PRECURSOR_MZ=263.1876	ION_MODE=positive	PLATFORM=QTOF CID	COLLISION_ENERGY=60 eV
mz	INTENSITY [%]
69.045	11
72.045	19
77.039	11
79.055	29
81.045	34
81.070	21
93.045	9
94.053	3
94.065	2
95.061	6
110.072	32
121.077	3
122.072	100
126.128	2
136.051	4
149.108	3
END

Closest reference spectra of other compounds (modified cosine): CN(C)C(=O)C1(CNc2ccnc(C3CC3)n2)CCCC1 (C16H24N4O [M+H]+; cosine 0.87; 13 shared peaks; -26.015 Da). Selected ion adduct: [M+H]+. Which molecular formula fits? C14H22N4O. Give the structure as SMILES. Cc1nccc(NCC2(C(=O)N(C)C)CCCC2)n1.
